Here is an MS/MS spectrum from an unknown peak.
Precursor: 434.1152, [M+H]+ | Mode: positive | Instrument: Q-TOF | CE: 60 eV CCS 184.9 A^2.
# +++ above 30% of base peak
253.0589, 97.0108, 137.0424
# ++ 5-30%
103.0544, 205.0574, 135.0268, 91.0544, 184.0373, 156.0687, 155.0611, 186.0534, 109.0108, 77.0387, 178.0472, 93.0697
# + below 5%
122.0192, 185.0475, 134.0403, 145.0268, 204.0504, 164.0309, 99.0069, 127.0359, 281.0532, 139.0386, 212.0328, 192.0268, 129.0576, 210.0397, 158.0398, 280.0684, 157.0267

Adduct [M+H]+ -> M = 434.1152 - 1.0073 = 433.1079 Da
Taking C21H18F3N3O2S from the 248 candidates at 10 ppm (+1.7 ppm error, RDBE 13).
Given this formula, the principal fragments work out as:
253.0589 C12H8F3N2O+, loss of C9H11NOS
205.0574 C11H7F2N2+, loss of C10H12FNO2S
156.0687 C10H8N2+, loss of C11H11F3NO2S
145.0268 C7H4F3+, loss of C14H15N3O2S
137.0424 C8H9S+, loss of C13H10F3N3O2
135.0268 C8H7S+, loss of C13H12F3N3O2
109.0108 C6H5S+, loss of C15H14F3N3O2
97.0108 C5H5S+, loss of C16H14F3N3O2
77.0387 C6H5+, loss of C15H14F3N3O2S; phenyl
With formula C21H18F3N3O2S, the structure that explains the spectrum is Cc1cc(=O)c(C(=O)N2CCCC2c2cccs2)nn1-c1ccccc1C(F)(F)F.
